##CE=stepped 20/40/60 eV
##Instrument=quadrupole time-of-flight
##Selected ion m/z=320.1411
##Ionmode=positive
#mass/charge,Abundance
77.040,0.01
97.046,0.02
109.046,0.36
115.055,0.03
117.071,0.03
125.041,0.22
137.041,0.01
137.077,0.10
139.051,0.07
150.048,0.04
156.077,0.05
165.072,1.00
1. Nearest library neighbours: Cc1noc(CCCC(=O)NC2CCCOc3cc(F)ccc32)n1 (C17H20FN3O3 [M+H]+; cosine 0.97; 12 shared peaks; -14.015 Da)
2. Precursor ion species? [M+H]+
3. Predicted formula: C16H18FN3O3
4. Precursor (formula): C16H19FN3O3+
5. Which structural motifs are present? amide, benzene ring, aryl fluoride
6. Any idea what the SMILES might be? Cc1noc(CCC(=O)NC2CCCOc3cc(F)ccc32)n1
